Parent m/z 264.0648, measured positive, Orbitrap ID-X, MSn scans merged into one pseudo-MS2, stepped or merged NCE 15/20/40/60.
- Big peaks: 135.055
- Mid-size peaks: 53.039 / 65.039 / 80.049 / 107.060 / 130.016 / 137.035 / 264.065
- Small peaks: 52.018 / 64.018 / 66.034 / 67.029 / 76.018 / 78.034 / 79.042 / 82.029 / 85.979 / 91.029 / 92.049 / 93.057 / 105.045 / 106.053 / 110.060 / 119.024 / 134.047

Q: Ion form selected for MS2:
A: [M+H]+
Q: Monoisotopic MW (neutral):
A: 263.0574
Q: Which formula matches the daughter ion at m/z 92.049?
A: C6H6N+
Q: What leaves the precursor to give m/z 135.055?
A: C4H4ClN3
Q: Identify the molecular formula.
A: C11H10ClN5O
Q: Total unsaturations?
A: 9
Q: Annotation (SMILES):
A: Cc1ccc(NC(=O)Nc2cncc(Cl)n2)cn1
